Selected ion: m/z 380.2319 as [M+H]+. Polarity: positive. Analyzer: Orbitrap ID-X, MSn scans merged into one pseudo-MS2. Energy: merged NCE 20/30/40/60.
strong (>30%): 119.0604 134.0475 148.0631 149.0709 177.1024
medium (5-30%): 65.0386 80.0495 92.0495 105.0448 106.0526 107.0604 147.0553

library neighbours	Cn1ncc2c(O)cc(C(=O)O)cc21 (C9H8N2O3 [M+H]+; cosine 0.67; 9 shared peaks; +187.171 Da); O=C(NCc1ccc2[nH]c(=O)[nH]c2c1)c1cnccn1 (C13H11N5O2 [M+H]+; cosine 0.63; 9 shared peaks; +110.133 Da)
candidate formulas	C16H26FN9O (+0.5 ppm), C16H34FN5S2 (+1.7 ppm), C23H29N3O2 (-3.6 ppm); 17 CHNOPSFCl formulas within 5 ppm
formula	C23H29N3O2
fragments	177.1024 C10H13N2O+; 149.0709 C8H9N2O+; 148.0631 C8H8N2O+; 134.0475 C7H6N2O+; 119.0604 C7H7N2+
smiles	CCN(C)c1ccccc1NC(=O)N1CC2(CCOCC2)C1c1ccccc1
